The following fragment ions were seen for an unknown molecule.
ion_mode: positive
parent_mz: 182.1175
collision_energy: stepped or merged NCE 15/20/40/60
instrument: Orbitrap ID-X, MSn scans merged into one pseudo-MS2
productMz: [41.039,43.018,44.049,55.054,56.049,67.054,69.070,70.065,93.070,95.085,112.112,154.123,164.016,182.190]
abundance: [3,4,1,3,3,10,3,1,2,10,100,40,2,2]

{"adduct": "[M+H-H2O]+", "formula": "C10H17NO3", "groups": "carboxylic acid; amide", "smiles": "CC(=O)NC1(C(=O)O)CCCCCC1"}
